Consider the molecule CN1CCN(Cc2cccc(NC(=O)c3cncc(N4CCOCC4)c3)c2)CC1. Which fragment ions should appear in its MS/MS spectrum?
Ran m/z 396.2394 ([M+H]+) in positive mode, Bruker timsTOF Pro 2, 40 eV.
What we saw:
S (> 30 %) at m/z 296.140 [C17H18N3O2+].
M (5–30 %) at m/z 99.093 [C5H11N2+] / 189.066 [C10H9N2O2+] / 240.114 [C14H14N3O+] / 266.130 [C16H16N3O+] / 268.146 [C16H18N3O+] / 269.136 / 396.240 [C22H30N5O2+].
Ion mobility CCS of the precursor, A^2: 201.8
